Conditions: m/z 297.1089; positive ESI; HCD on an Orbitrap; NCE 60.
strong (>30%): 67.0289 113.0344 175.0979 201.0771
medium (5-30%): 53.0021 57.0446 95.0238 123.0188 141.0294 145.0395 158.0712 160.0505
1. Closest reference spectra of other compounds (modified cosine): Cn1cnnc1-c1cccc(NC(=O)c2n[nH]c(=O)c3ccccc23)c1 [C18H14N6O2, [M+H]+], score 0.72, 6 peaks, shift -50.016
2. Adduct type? [M+H]+
3. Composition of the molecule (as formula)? C14H12N6O2
4. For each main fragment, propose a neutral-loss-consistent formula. 201.0771 C10H9N4O+, 175.0979 C9H11N4+, 158.0712 C9H8N3+, 123.0188 C5H3N2O2+, 95.0238 C4H3N2O+, 67.0289 C3H3N2+
5. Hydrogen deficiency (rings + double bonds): 12
6. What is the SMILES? Cc1nc(-c2cccc(NC(=O)c3ccc(=O)[nH]n3)c2)n[nH]1
7. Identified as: N-[3-(5-methyl-1H-1,2,4-triazol-3-yl)phenyl]-6-oxo-1,6-dihydropyridazine-3-carboxamide
